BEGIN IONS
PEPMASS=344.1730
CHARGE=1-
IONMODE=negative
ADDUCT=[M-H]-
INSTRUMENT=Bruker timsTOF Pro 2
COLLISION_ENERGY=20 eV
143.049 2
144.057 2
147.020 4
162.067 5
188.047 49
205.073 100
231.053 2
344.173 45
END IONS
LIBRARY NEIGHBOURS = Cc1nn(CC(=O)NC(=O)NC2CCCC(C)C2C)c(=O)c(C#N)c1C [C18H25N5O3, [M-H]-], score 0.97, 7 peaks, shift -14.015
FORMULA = C17H23N5O3
GROUPS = amide, imide, nitrile, urea
SMILES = Cc1nn(CC(=O)NC(=O)NC2CCCCC2C)c(=O)c(C#N)c1C
